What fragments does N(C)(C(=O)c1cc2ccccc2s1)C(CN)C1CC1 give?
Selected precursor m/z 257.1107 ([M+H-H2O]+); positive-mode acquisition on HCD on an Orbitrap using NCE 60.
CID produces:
- mz:61.010 ab:6
- mz:65.038 ab:3 C5H5+
- mz:67.054 ab:7 C5H7+
- mz:89.038 ab:4
- mz:133.010 ab:5 C8H5S+
- mz:147.026 ab:6
- mz:159.013 ab:62 C9H5NS+
- mz:160.021 ab:5 C9H6NS+
- mz:174.037 ab:100 C10H8NS+
- mz:215.064 ab:5 C12H11N2S+
